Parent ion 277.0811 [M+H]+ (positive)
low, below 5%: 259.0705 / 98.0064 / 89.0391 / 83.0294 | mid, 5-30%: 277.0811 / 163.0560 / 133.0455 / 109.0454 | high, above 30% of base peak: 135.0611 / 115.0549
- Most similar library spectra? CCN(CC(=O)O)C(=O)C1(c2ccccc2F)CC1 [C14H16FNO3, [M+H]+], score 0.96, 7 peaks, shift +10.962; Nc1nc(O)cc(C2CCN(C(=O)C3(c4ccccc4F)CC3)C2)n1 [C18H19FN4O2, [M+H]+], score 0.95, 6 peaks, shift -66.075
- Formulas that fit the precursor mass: C14H13FN2OS (+2.0 ppm), C12H18FO2PS (-4.0 ppm), C11H11F3N2O3 (+6.0 ppm), C15H14FO2P (+8.3 ppm), C12H17ClO5 (-9.5 ppm); 40 CHNOPSFCl formulas within 10 ppm
- Molecular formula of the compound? C14H13FN2OS
- Main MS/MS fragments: 135.0611 C9H8F+; 133.0455 C9H6F+; 109.0454 C7H6F+
- Diagnostic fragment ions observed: 109.0454 = fluorobenzyl
- SMILES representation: O=C(NCc1nccs1)C1(c2ccc(F)cc2)CC1
- Which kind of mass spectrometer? Bruker timsTOF Pro 2
- Energy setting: stepped 20/40/60 eV
- Collision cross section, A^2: 163.7
